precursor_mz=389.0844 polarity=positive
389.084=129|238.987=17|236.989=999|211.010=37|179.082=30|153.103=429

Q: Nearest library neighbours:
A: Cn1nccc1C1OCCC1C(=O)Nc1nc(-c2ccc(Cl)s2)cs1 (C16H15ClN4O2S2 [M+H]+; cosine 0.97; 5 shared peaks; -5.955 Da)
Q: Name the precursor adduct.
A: [M+H]+
Q: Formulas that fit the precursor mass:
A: C14H18FN4O4PS (+0.2 ppm), C18H17ClN4O2S (+2.7 ppm), C15H13ClN8O3 (-7.2 ppm), C18H14F2N4O2S (-8.8 ppm); 200 CHNOPSFCl formulas within 10 ppm
Q: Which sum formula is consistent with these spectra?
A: C18H17ClN4O2S
Q: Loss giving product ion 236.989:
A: C8H12N2O
Q: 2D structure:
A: Cn1nccc1C1OCCC1C(=O)Nc1ncc(-c2ccc(Cl)cc2)s1
Q: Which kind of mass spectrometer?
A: Bruker timsTOF Pro 2
Q: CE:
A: 20 eV
Q: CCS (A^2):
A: 195.1
